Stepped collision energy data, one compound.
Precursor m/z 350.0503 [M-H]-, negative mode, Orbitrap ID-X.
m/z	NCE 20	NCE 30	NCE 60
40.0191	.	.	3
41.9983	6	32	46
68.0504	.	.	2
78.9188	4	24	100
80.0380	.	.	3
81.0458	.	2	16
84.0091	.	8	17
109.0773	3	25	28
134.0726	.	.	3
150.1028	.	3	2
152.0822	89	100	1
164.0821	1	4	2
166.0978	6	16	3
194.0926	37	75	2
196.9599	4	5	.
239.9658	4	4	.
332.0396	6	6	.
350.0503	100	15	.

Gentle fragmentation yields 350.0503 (C15H17BrN3O2-) as the main ion, while stronger fragmentation makes 78.9188 (Br-) the main ion.
Candidate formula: C15H18BrN3O2. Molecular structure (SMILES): C(=O)(NCC(O)c1cccc(Br)c1)c1cc(CCC)[nH]n1.
